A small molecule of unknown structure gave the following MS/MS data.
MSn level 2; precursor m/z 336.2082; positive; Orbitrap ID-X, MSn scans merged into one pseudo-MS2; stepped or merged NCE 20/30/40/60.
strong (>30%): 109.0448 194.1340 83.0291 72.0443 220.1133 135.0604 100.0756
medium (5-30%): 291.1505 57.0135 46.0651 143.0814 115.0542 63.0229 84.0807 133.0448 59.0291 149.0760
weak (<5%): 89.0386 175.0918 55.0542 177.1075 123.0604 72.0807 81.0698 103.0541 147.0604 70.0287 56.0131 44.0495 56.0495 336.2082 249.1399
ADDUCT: [M+H]+
FORMULA: C18H26FN3O2
GROUPS: amide; urea; benzene ring; piperidine; aryl fluoride
SMILES: CN(C)C(=O)CCNC(=O)N1CCC(Cc2cccc(F)c2)CC1
